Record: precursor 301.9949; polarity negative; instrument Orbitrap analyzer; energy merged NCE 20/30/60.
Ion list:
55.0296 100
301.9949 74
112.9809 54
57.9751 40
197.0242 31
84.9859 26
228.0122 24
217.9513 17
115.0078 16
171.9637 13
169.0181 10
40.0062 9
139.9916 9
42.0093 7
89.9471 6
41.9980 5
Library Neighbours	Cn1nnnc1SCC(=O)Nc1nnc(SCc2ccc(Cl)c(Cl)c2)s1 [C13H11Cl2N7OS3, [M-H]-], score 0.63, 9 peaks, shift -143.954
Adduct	[M-H]-
Formula	C7H9N7OS3
Fragments	112.9809 C3HN2OS-; 84.9859 C2HN2S-; 57.9751 CNS-
Rdbe	7
Groups	amide; thioether
Smiles	CSc1nnc(NC(=O)CSc2nnnn2C)s1
